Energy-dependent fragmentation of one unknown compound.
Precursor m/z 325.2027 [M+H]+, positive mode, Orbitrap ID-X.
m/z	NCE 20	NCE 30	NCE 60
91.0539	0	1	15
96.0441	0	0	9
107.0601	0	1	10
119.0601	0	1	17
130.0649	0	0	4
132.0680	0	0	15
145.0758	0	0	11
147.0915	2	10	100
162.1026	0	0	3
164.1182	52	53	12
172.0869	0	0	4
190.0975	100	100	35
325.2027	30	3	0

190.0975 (C10H12N3O+) is most intense at low collision energy but is overtaken by 147.0915 (C9H11N2+) at high collision energy.
- Dominant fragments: 190.0975 C10H12N3O+, 164.1182 C9H14N3+, 147.0915 C9H11N2+, 145.0758 C9H9N2+, 132.0680 C8H8N2+, 119.0601 C7H7N2+, 91.0539 C7H7+
- Give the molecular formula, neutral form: C19H24N4O
- 2D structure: O=C(NCCCc1ccccc1)NC1CCN(c2ccccn2)C1
